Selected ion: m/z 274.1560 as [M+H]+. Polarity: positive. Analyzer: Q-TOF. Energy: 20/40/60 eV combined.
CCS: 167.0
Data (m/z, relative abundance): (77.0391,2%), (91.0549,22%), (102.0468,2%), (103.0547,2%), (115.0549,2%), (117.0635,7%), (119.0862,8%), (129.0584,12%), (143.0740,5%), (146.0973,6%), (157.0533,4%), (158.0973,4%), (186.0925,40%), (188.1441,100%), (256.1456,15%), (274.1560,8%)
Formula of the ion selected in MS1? C15H20N3O2+
Q: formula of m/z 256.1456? C15H18N3O+
Which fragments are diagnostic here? 91.0549 = benzyl/tropylium; 77.0391 = phenyl
Assigned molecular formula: C15H19N3O2
Proposed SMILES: CCCc1c(C(=O)O)nnn1-c1cccc(C(C)C)c1
